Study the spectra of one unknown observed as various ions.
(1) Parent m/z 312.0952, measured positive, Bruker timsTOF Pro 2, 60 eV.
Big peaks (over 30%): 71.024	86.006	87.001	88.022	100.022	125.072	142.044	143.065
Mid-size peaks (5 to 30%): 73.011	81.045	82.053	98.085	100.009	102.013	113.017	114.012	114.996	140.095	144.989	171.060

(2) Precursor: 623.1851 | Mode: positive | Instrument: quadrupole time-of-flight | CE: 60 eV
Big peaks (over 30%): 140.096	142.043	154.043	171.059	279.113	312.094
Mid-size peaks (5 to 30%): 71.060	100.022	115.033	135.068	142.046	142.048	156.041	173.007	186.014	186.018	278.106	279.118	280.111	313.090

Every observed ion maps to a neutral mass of 311.0879 from 312.0952 as [M+H]+; 311.0889 from 623.1851 as [2M+H]+.
Formula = C12H17N5OS2
Fragments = from the [2M+H]+ precursor, 171.059 C7H11N2OS+; 142.043 C5H8N3S+
Smiles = c1(SCc2nnc(C(C)(C)C)o2)nnc(NC2CC2)s1
